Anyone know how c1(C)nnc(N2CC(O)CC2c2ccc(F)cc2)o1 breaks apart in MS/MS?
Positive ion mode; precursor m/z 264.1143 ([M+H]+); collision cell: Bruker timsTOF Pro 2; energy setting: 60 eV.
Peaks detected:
Ion m/z | Abund %
75.0230 | 11
77.0389 | 7
83.0245 | 51
95.0295 | 6
101.0389 | 22
109.0450 | 25
115.0544 | 34
125.0389 | 16
126.0462 | 9
127.0545 | 40
133.0454 | 20
135.0575 | 11
145.0449 | 18
146.0528 | 100
161.0628 | 11
162.0705 | 6
